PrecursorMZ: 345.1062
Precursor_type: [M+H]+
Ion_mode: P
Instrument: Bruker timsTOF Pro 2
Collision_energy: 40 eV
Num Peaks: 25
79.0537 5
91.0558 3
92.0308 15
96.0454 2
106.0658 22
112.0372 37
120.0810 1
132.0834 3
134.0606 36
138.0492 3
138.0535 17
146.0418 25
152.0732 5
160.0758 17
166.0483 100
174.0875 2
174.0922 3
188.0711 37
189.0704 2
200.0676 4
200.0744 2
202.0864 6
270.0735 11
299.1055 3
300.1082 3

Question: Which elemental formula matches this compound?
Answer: C15H15F3N2O4
Question: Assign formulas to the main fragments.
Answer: 188.0711 C11H10NO2+; 166.0483 C6H7F3NO+; 112.0372 C3H5F3N+
Question: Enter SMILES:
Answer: O=C(O)Cc1cccc(NC(=O)C2CC(=O)N(CC(F)(F)F)C2)c1
